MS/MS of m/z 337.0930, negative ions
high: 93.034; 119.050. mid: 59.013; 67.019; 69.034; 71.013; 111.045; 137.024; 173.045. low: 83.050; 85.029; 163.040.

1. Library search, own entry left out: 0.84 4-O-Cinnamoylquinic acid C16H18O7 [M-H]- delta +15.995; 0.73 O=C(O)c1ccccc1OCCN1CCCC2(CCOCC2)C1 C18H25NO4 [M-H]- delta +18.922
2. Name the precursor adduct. [M-H]-
3. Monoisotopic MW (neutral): 338.1002
4. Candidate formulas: C16H18O8 (+0.3 ppm), C10H11FN10O3 (+0.9 ppm), C9H15F5N4O4 (-3.2 ppm), C15H13F3N4O2 (+3.6 ppm), C16H22Cl2F2O (-3.8 ppm); 43 CHNOPSFCl formulas within 5 ppm
5. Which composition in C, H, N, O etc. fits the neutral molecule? C16H18O8
6. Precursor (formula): C16H17O8-
7. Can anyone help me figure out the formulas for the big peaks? 173.045 C7H9O5-, 119.050 C8H7O-, 93.034 C6H5O-
8. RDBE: 8
9. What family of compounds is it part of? Alcohols and polyols
10. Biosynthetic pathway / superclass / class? Shikimates and Phenylpropanoids; Phenylpropanoids (C6-C3); Cinnamic acids and derivatives
11. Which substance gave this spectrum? 4-p-Coumaroylquinic acid
12. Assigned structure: O=C(C=Cc1ccc(O)cc1)OC1C(O)CC(O)(C(=O)O)CC1O
13. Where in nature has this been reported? Malus pumila, Malus domestica, Vaccinium corymbosum
14. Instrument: Orbitrap ID-X
15. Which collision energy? NCE 60%
